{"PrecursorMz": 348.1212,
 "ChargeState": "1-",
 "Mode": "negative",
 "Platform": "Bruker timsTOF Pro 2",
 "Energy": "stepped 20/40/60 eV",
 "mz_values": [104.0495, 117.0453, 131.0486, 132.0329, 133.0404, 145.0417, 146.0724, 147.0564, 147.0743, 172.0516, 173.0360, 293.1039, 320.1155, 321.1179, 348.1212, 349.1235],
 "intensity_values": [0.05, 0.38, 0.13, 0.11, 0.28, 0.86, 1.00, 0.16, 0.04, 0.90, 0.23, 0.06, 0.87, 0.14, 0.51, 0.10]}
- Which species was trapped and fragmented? [M-H]-
- PRECURSOR_FORMULA: C17H14N7O2-
- What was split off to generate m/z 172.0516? C8H8N4O
- Molecular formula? C17H15N7O2
- What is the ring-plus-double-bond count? 14
- Resolved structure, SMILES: Cc1ccc(NC(=O)Cn2c(=O)[nH]c3ccccc32)cc1-n1cnnn1
